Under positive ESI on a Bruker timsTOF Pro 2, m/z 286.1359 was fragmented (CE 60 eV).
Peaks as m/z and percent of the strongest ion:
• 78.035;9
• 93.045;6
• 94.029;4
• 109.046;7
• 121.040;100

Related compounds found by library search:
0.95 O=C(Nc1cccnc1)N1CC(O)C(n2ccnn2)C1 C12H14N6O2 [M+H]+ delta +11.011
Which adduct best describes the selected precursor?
[M+H]+
Formulas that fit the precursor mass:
C8H18ClF2N7 (+2.1 ppm), C16H16FN3O (+3.1 ppm), C9H24N3O3PS (+3.6 ppm), C11H25ClNO3P (+9.0 ppm), C11H19N5O2S (+9.4 ppm); 21 CHNOPSFCl formulas within 10 ppm
Molecular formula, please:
C16H16FN3O
Key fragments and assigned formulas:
121.040 C6H5N2O+, 109.046 C7H6F+, 94.029 C5H4NO+
Functional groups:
urea; benzene ring; pyridine; pyrrolidine; aryl fluoride
Structure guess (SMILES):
O=C(Nc1cccnc1)N1CCC(c2cccc(F)c2)C1
Compound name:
3-(3-fluorophenyl)-N-(pyridin-3-yl)pyrrolidine-1-carboxamide
